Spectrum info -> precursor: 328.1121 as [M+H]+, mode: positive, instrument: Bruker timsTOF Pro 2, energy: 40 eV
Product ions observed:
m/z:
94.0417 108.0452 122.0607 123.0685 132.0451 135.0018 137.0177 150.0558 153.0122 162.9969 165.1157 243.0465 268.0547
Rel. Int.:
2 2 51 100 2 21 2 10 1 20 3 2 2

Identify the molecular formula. C17H17N3O2S. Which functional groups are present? amide; benzene ring; pyridine; thiazole. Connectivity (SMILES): CC(C)Oc1ccc(N(C)C(=O)c2nc3cccnc3s2)cc1.
